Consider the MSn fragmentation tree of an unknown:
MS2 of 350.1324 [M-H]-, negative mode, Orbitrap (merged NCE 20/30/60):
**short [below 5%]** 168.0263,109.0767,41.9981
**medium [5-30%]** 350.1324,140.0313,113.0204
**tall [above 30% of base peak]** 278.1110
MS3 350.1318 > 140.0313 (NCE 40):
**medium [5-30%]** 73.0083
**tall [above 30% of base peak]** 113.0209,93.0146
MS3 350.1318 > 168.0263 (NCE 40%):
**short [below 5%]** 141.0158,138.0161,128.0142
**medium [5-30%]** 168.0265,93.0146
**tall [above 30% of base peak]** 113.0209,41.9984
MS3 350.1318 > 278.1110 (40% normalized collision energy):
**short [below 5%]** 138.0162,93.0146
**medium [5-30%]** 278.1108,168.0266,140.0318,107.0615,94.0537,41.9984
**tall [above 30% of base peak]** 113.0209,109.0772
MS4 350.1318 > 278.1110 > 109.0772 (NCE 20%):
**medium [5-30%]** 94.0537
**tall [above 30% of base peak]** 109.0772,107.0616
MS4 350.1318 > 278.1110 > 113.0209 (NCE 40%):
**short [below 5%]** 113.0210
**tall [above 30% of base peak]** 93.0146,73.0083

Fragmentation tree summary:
C17H18F2N3O3- -(C10H14N2O3)-> C7H4F2N-
C17H18F2N3O3- -(C9H14N2O2)-> C8H4F2NO-
C17H18F2N3O3- -(C3H4O2)-> C14H14F2N3O- -(C8H5F2NO)-> C6H9N2-
C17H18F2N3O3- -(C3H4O2)-> C14H14F2N3O- -(C8H11N3O)-> C6H3F2-
Formula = C17H19F2N3O3
Smiles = c1(C)c(C(=O)N(CCC(=O)O)Cc2ccc(F)c(F)c2)c(C)nn1C
